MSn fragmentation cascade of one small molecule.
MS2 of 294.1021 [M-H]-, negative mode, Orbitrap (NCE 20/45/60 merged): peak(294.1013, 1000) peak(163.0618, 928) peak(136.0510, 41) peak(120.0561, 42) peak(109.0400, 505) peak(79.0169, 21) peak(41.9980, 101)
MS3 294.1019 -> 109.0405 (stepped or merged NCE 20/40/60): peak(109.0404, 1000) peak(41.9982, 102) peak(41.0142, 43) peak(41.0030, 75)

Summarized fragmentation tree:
C12H16N5O2S- -(C7H11N3OS)-> C5H5N2O-
Composition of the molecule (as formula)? C12H17N5O2S
In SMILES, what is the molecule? COC(C)(C)c1nsc(NCc2nc(C)cc(=O)[nH]2)n1
